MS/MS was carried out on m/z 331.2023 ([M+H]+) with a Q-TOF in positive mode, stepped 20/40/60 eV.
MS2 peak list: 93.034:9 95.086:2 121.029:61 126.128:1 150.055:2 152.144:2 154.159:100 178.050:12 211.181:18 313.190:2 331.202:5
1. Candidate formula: C19H26N2O3
2. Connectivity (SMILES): O=C(NCC(=O)N1CCCC(C2CCC2)CC1)c1ccc(O)cc1
